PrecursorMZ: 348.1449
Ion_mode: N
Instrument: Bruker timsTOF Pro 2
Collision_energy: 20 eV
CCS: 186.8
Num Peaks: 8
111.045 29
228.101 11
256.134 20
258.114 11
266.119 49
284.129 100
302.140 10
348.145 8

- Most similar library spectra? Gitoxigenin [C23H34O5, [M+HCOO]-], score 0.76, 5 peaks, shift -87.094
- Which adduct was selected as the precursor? [M+HCOO]-
- Candidate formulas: C17H21NO4 (-1.2 ppm), C14H22FNO5 (-5.0 ppm), C15H26FNS2 (-7.8 ppm), C9H22FN3O7 (+8.3 ppm), C15H18FN5O (-9.4 ppm); 24 CHNOPSFCl formulas within 10 ppm
- Suggest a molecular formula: C17H21NO4
- Annotated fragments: 284.129 C17H18NO3-, 266.119 C17H16NO2-, 258.114 C15H16NO3-, 256.134 C16H18NO2-, 111.045 C6H7O2-
- Annotated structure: O=C(NC1CC(c2ccccc2)C1)C1=CC(O)C(O)C(O)C1
